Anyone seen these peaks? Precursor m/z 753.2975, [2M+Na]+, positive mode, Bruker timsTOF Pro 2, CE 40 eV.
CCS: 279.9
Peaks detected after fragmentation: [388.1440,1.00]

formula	C21H20FN3O2
rdbe	13
